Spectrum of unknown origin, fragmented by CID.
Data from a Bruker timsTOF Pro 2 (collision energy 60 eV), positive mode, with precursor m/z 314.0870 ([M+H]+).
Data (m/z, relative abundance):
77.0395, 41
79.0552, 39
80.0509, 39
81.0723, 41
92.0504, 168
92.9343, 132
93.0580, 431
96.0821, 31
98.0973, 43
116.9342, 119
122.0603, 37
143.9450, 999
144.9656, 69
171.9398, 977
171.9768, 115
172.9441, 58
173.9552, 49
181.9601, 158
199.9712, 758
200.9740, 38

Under [M+H]+, neutral M equals 314.0870 - 1.0073 = 313.0797 Da.
The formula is C13H20BrN3O (+2.4 ppm, RDBE 5).
Peak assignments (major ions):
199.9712 C7H7BrNO+, loss of C6H14N2
181.9601 C7H5BrN+, loss of C6H16N2O
171.9768 C6H7BrN+, loss of C7H14N2O
171.9398 C5H3BrNO+, loss of C8H18N2
143.9450 C4H3BrN+, loss of C9H18N2O
93.0580 C6H7N+, loss of C7H14BrN2O
92.0504 C6H6N+, loss of C7H15BrN2O
Cleavage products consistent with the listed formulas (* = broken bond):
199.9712 *C(=O)c1cc(Br)cn1CC
171.9768 *c1cc(Br)cn1CC
171.9398 *C(=O)c1cc(Br)cn1*
143.9450 *c1cc(Br)cn1*
Spectrum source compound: O=C(c1cc(Br)cn1CC)N1CCCCC1CN, C13H20BrN3O.
